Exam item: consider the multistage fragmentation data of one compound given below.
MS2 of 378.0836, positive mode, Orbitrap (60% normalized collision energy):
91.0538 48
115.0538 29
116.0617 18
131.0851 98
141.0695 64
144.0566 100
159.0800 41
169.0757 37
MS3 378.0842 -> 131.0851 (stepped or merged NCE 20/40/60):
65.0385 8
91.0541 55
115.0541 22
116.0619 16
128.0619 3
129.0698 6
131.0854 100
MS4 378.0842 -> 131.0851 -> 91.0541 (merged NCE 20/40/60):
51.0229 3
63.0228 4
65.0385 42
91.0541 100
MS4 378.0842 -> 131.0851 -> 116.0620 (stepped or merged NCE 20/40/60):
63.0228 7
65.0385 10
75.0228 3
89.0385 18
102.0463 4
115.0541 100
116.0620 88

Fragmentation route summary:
C18H18ClFN3OS+ -(C8H7ClFN3OS)-> C10H11+ -(C3H4)-> C7H7+
C18H18ClFN3OS+ -(C8H7ClFN3OS)-> C10H11+ -(CH3)-> C9H8+
adduct: [M+H]+
formula: C18H17ClFN3OS
class: Benzene and substituted derivatives / Halobenzenes
smiles: Cc1ccc(C2CC2C(=O)NNC(=S)Nc2ccc(F)c(Cl)c2)cc1
